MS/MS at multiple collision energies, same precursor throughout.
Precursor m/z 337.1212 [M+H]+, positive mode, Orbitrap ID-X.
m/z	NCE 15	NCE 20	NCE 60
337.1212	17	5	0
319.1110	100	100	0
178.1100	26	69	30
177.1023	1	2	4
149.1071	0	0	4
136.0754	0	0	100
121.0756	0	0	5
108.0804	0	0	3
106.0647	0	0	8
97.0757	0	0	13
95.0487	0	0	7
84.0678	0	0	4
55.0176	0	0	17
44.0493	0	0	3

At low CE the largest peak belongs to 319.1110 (C16H19N2O3S+); by high CE, 136.0754 (C8H10NO+) is largest.
{"formula": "C16H20N2O4S", "smiles": "c1ccc(C(O)CN2CCN(S(=O)(=O)c3ccccc3)CC2)o1"}
